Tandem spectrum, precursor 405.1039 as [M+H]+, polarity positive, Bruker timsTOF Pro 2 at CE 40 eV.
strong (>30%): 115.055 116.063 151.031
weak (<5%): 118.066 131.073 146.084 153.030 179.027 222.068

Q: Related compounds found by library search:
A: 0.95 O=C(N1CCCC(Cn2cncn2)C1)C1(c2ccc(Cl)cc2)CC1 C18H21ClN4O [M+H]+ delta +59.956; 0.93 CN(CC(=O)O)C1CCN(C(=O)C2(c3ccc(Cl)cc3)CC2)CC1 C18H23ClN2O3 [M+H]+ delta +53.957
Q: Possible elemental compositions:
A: C14H20ClF3N2O6 (+1.1 ppm), C15H24ClF3N2OS2 (-1.1 ppm), C20H21ClN2O3S (+1.2 ppm), C10H13F5N8O4 (-3.4 ppm), C12H20Cl2F2N6O3 (+6.0 ppm); 216 CHNOPSFCl formulas within 10 ppm
Q: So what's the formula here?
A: C20H21ClN2O3S
Q: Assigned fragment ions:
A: 151.031 C9H8Cl+; 116.063 C9H8+; 115.055 C9H7+
Q: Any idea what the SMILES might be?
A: c1ccc(Cl)cc1C1(C(=O)N2CCN(S(C)(=O)=O)c3ccccc3C2)CC1
Q: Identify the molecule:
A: 4-[1-(3-chlorophenyl)cyclopropanecarbonyl]-1-methanesulfonyl-2,3,4,5-tetrahydro-1H-1,4-benzodiazepine
